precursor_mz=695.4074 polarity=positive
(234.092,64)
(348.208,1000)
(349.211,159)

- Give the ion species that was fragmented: [2M+H]+
- What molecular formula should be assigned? C22H25N3O
- Key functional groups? amide, secondary amine, benzene ring, indole, piperazine
- Identified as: 1-benzyl-3-(3,3-dimethylpiperazine-1-carbonyl)-1H-indole
- SMILES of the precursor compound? CC1(C)CN(C(=O)c2cn(Cc3ccccc3)c3ccccc23)CCN1
- Instrument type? Bruker timsTOF Pro 2
- Energy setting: 20 eV
- Collision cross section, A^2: 271.6
